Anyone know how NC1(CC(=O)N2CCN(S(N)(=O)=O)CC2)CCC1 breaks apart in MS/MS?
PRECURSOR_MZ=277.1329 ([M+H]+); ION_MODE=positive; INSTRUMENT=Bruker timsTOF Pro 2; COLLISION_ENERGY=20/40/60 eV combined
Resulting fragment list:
70.066/45 [C4H8N+]; 85.076/20 [C4H9N2+]; 87.092/43 [C4H11N2+]; 95.050/8 [C6H7O+]; 112.076/13 [C6H10NO+];
113.071/13 [C5H9N2O+]; 129.103/9 [C6H13N2O+]; 149.039/49 [C4H9N2O2S+]; 181.134/24 [C10H17N2O+]; 198.161/19 [C10H20N3O+];
260.107/80 [C10H18N3O3S+]; 277.133/100 [C10H21N4O3S+]
Collision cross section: 156.6
